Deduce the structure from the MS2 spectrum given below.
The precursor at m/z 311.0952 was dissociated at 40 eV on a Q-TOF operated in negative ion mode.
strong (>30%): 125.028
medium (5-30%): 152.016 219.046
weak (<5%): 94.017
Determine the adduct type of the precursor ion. [M-H]-. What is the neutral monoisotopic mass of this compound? 312.1023. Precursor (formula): C16H12FN4O2-. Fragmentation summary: 152.016 C7H3FNO2-. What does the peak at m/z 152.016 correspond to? C7H3FNO2-. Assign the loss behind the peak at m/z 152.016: C9H9N3. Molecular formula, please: C16H13FN4O2. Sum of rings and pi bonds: 12. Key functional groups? amide; benzene ring; pyridine; imidazole; aryl fluoride. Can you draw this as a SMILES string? O=C(Nc1ccc(OCc2ccccn2)c(F)c1)c1cnc[nH]1.
